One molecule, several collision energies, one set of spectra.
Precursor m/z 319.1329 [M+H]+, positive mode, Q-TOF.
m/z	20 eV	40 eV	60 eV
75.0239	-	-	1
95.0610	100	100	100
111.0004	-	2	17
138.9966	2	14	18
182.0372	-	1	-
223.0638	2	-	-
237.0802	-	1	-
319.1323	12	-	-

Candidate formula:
C16H19ClN4O
Structure, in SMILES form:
Cn1nccc1CN1CCN(C(=O)c2ccc(Cl)cc2)CC1
